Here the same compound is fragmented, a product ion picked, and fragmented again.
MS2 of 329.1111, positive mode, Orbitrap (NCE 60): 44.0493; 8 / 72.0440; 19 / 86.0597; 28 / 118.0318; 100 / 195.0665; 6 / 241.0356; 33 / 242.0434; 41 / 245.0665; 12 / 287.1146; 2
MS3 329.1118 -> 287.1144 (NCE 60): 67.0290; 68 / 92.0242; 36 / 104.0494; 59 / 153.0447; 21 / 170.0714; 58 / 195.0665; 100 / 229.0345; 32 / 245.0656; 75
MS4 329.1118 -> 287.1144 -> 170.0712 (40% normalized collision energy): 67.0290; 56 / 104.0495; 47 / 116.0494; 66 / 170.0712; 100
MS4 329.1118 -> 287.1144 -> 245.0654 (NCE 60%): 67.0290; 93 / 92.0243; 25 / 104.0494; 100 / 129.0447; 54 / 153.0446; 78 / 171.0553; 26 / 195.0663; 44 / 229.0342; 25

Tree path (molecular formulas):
C18H18FN2OS+ -(CNO)-> C17H18FNS+
Q: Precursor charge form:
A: [M+H]+
Q: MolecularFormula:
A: C18H17FN2OS
Q: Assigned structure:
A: CC(=O)NCCSc1c(-c2ccc(F)cc2)[nH]c2ccccc12
